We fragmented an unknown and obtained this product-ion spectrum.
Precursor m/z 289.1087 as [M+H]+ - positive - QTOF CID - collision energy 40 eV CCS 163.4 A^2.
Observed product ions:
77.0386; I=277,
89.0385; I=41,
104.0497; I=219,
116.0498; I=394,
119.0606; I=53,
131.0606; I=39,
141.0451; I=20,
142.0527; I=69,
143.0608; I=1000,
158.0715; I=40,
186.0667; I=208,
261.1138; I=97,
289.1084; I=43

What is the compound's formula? C17H12N4O
Structure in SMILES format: c1ccccc1-c1nnc2c3cccc(C)c3ncn2c1=O
